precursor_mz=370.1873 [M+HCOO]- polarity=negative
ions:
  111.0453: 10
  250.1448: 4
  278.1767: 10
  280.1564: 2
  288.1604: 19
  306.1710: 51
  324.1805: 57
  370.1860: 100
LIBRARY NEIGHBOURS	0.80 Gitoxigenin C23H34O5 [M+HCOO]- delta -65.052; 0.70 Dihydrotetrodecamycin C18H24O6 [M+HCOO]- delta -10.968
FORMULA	C17H27NO5
FRAGMENTS	324.1805 C17H26NO5-; 306.1710 C17H24NO4-; 288.1604 C17H22NO3-
SMILES	O=C(NC1CCOC2(CCCCC2)C1)C1=CC(O)C(O)C(O)C1
INSTRUMENT	Bruker timsTOF Pro 2
COLLISION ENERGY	20 eV
CCS	192.3
